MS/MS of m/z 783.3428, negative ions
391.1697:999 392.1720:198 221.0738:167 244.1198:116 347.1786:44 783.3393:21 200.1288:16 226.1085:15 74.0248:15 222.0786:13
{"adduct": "[2M-H]-", "formula": "C20H25FN2O5", "smiles": "O=C(CC1CCOCC1OCC)NC(Cc1c[nH]c2cc(F)ccc12)C(=O)O", "name": "2-[2-(3-ethoxyoxan-4-yl)acetamido]-3-(6-fluoro-1H-indol-3-yl)propanoic acid", "instrument": "Bruker timsTOF Pro 2", "collision_energy": "20/40/60 eV combined", "ccs": "268.4"}
